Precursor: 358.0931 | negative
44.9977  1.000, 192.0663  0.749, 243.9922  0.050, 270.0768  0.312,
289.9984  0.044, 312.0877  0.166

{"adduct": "[M+HCOO]-", "neutral_mass": "313.0950", "candidate_formulas": "C17H15NO5 (-0.4 ppm), C8H17F2N7S2 (-1.9 ppm), C12H16ClN5O3 (+2.3 ppm), C11H21Cl2N3O3 (-3.5 ppm), C18H11N5O (-4.7 ppm); 25 CHNOPSFCl formulas within 5 ppm", "formula": "C17H15NO5", "fragments": "270.0768 C15H12NO4-, 192.0663 C10H10NO3-, 44.9977 CHO2-", "smiles": "CC(=O)Nc1ccc(OC2(C)OC(=O)c3ccccc3O2)cc1", "name": "Parcetasal", "instrument": "Orbitrap ID-X", "collision_energy": "20% (normalized)"}
